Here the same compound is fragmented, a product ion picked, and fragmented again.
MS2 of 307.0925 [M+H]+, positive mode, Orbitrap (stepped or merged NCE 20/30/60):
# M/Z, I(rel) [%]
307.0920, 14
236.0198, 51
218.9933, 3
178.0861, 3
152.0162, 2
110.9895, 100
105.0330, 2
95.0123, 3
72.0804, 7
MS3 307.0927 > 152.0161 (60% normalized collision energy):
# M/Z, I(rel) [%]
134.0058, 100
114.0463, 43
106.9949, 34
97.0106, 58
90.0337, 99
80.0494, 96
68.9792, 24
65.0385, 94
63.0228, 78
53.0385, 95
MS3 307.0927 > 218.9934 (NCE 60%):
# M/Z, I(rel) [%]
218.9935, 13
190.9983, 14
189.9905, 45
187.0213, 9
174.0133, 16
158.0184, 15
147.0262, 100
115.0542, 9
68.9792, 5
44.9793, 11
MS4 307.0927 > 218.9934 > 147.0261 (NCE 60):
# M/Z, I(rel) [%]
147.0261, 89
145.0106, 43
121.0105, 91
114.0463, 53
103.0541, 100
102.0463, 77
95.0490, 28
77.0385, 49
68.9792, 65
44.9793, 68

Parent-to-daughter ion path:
C15H19N2OS2+ -(C8H13NS)-> C7H6NOS+
C15H19N2OS2+ -(C4H12N2)-> C11H7OS2+ -(C2OS)-> C9H7S+
1. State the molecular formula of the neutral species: C15H18N2OS2
2. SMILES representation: O=C(NCC(c1ccsc1)N1CCCC1)c1cccs1
